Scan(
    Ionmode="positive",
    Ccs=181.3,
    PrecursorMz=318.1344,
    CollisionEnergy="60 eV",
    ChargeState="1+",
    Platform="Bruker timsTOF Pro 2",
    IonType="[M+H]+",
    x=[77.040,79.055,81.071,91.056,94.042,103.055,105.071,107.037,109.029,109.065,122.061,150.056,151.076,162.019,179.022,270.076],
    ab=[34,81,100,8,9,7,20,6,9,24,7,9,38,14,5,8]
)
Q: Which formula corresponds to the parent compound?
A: C17H19NO5
Q: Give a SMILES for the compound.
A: COc1cc(C(=O)O)ccc1NC(=O)c1cc(C(C)C)oc1C
